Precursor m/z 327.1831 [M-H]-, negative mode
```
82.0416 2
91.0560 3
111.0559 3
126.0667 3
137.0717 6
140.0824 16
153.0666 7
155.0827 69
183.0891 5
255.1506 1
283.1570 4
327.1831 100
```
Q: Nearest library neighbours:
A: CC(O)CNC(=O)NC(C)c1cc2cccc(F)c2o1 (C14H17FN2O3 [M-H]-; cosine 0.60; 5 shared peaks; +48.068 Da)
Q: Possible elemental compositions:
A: C18H24N4O2 (+1.4 ppm), C12H30Cl2N6 (-1.6 ppm), C13H30FN2O4P (-7.1 ppm); 30 CHNOPSFCl formulas within 10 ppm
Q: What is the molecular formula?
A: C18H24N4O2
Q: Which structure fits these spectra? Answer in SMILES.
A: c1c(CC(C)O)nnn1CC(=O)NC(Cc1ccccc1)C1CC1
Q: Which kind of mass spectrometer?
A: Bruker timsTOF Pro 2
Q: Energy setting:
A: stepped 20/40/60 eV
Q: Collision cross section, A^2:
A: 185.6
